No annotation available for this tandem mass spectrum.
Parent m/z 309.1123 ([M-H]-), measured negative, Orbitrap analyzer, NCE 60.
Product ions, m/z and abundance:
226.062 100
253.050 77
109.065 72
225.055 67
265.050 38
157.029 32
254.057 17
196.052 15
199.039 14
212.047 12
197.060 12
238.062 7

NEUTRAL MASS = 310.1205
FRAGMENTS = 253.050 C15H9O4-; 226.062 C14H10O3-; 225.055 C14H9O3-
NEUTRAL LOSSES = C4H8 (butene) to 253.050
FORMULA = C19H18O4
RDBE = 11
SMILES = o1c(-c2cc(O)c(CC=C(C)C)c(O)c2)cc2ccc(O)cc12
NAME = Moracin C
